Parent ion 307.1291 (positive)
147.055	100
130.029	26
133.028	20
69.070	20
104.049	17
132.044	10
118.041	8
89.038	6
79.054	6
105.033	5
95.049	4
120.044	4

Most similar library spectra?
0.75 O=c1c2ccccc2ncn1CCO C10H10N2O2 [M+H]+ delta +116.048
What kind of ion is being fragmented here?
[M+H]+
Best-fit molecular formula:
C15H18N2O5
Peak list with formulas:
147.055 C8H7N2O+, 133.028 C8H5O2+, 132.044 C8H6NO+, 130.029 C8H4NO+, 104.049 C7H6N+, 89.038 C7H5+, 79.054 C6H7+, 69.070 C5H9+
What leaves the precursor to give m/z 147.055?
C7H12O4
Motif-indicating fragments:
105.033 = benzoyl
Substance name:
IDE1
Structure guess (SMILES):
O=C(O)CCCCCC(=O)NN=Cc1ccccc1C(=O)O
Which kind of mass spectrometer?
Orbitrap ID-X
Collision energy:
NCE 60%
